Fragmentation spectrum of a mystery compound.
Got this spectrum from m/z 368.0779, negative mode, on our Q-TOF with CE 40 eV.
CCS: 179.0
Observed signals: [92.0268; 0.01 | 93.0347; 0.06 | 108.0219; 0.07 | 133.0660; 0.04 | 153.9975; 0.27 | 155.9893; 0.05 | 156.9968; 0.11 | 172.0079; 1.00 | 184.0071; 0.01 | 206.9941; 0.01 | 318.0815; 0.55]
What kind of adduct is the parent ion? [M-H]-
Provide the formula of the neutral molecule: C17H17F2NO4S
What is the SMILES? S(=O)(=O)(NCC1CCOc2ccccc21)c1ccccc1OC(F)F
